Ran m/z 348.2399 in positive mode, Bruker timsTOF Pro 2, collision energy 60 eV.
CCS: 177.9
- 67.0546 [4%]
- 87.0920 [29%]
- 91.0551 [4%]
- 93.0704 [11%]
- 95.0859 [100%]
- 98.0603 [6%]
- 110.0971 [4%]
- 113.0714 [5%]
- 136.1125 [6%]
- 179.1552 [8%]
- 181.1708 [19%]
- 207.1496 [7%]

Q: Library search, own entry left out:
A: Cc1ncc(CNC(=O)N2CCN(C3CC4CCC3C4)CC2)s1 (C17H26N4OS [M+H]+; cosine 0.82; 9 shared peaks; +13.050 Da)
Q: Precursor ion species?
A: [M+H]+
Q: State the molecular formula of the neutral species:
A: C18H29N5O2
Q: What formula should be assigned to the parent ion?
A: C18H30N5O2+
Q: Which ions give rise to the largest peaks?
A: 207.1496 C12H19N2O+; 181.1708 C11H21N2+; 179.1552 C11H19N2+; 136.1125 C9H14N+; 98.0603 C5H8NO+; 95.0859 C7H11+; 93.0704 C7H9+; 87.0920 C4H11N2+
Q: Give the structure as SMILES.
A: C1CN(C2CC3CCC2C3)CCN1C(=O)NCCCc1nc(C)no1
Q: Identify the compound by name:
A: 4-{bicyclo[2.2.1]heptan-2-yl}-N-[3-(3-methyl-1,2,4-oxadiazol-5-yl)propyl]piperazine-1-carboxamide
